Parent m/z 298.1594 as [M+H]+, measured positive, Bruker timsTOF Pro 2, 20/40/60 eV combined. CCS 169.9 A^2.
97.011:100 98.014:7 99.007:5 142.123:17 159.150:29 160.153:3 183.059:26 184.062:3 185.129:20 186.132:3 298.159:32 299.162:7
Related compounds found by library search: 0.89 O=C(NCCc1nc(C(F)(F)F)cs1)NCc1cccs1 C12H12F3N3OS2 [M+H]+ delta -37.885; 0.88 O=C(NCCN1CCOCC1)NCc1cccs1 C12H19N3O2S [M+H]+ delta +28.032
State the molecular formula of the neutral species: C14H23N3O2S
Give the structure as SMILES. CC1CN(CCNC(=O)NCc2cccs2)CC(C)O1
